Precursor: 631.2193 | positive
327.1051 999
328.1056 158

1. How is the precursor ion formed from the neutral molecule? [2M+Na]+
2. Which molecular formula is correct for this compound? C12H15F3N4O2
3. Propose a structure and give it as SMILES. NC(=O)CC1(O)CCCN(c2ccc(C(F)(F)F)nn2)C1
4. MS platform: Bruker timsTOF Pro 2
5. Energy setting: 40 eV
6. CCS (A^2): 218.2
